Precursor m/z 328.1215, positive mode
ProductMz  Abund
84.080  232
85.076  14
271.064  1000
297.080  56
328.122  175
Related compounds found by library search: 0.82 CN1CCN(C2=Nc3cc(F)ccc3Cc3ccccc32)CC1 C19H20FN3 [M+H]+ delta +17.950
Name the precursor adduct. [M+H]+
Calculate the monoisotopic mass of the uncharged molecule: 327.1138
Give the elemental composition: C18H18ClN3O
What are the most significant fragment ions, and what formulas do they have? 297.080 C17H14ClN2O+, 271.064 C15H12ClN2O+, 84.080 C5H10N+
Compound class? Dibenzoxazepines
Any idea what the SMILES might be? C1(N2CCN(C)CC2)=Nc2ccccc2Oc2ccc(Cl)cc21
Record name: loxapine
Which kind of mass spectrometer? Orbitrap ID-X
Which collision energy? NCE 30%
